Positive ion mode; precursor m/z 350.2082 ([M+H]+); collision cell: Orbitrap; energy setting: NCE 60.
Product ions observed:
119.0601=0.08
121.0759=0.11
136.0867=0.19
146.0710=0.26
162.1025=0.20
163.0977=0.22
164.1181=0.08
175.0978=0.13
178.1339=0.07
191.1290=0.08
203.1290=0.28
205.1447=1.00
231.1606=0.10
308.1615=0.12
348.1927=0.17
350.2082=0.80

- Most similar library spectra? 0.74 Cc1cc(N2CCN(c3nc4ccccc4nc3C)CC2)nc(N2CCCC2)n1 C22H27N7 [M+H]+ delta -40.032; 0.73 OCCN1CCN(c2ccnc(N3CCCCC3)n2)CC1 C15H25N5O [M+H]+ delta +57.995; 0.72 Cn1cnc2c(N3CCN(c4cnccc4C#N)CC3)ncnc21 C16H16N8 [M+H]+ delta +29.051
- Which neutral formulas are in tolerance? C11H27N9O2S (+0.2 ppm), C15H28FN3O5 (-1.1 ppm), C19H23N7 (-1.6 ppm), C21H26F3N (-2.3 ppm), C16H32FN3S2 (-3.6 ppm); 13 CHNOPSFCl formulas within 5 ppm
- What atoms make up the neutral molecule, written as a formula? C19H23N7
- Precursor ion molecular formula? C19H24N7+
- Key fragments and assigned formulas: 205.1447 C11H17N4+; 203.1290 C11H15N4+; 163.0977 C8H11N4+; 162.1025 C9H12N3+; 146.0710 C8H8N3+
- Structure, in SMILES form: Cc1cc(N2CCN(c3cnccc3C#N)CC2)nc(N2CCCC2)n1
